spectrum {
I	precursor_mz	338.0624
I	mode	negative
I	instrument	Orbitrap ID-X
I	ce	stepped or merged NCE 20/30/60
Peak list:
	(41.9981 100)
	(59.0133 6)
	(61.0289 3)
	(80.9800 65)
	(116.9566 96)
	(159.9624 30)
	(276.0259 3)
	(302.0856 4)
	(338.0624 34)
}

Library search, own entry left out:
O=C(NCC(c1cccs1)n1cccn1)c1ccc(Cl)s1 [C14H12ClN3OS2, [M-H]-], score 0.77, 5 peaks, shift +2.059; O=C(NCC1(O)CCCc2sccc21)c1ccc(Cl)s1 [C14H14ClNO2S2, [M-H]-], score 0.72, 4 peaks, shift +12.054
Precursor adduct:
[M-H]-
Provide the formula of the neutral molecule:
C16H18ClNO3S
Formula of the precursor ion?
C16H17ClNO3S-
Annotate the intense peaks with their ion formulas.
302.0856 C16H16NO3S-, 276.0259 C14H11ClNOS-, 159.9624 C5H3ClNOS-, 116.9566 C4H2ClS-, 80.9800 C4HS-, 61.0289 C2H5O2-, 59.0133 C2H3O2-, 41.9981 CNO-
Notable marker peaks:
41.9981 = cyanate
Connectivity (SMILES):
C(NC(=O)c1ccc(Cl)s1)C(OCCO)c1ccc(C)cc1
